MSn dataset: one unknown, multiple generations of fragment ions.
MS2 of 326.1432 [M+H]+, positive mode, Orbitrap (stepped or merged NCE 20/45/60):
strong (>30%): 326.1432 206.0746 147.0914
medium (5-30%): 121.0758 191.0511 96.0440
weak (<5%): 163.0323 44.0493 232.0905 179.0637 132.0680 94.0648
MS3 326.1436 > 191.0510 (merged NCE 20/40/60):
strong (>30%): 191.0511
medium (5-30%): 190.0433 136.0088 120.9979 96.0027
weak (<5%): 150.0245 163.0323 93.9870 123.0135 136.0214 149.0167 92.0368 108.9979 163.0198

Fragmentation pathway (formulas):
C17H20N5S+ -(C8H11N2)-> C9H9N3S+
- What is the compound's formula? C17H19N5S
- Top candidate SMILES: CCc1cc2c(N3CCN(c4ccccn4)CC3)ncnc2s1
